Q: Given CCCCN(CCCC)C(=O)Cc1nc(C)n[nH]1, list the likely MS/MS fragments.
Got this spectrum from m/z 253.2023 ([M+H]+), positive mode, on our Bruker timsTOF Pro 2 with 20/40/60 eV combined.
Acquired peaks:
96.0564 31 C4H6N3+
123.0678 2 C5H7N4+
124.0514 3 C5H6N3O+
130.1596 66 C8H20N+
197.1405 4 C9H17N4O+
253.2030 100 C13H25N4O+
